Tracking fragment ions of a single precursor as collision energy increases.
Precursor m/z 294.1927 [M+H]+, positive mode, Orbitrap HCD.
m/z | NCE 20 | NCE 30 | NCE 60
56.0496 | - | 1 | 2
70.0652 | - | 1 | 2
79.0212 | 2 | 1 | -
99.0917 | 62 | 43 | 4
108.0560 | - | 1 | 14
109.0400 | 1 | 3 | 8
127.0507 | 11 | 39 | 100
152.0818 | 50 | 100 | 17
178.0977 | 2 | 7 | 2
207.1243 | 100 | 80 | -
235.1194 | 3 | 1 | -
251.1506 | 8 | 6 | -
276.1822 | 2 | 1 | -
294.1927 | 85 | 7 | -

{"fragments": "207.1243 C10H15N4O+; 152.0818 C7H10N3O+; 108.0560 C5H6N3+; 99.0917 C5H11N2+", "formula": "C14H23N5O2", "smiles": "n1cn(C)cc1C(=O)N1CCN(CC(=O)NC(C)C)CC1"}
